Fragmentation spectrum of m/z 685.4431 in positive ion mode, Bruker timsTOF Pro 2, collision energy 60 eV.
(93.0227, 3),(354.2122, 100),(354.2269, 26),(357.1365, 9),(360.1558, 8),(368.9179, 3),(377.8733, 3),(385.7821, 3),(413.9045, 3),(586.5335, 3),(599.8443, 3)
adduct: [2M+Na]+
formula: C19H29N3O2
precursor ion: C38H58N6NaO4+
smiles: CC(C)Oc1ccccc1CNC(=O)N1CCC(N2CCCC2)C1
